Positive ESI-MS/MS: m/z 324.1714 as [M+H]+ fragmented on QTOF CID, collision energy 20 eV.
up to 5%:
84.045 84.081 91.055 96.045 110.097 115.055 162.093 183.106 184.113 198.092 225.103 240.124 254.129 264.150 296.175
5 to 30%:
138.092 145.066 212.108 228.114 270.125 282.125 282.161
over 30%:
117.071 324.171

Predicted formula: C19H21N3O2
What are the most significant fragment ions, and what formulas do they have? 282.161 C17H20N3O+; 282.125 C16H16N3O2+; 270.125 C15H16N3O2+; 264.150 C17H18N3+; 228.114 C13H14N3O+; 212.108 C14H14NO+; 138.092 C8H12NO+; 117.071 C9H9+
Structural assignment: O=C1CC(c2noc(C3(c4ccccc4)CC3)n2)CN1CC1CC1
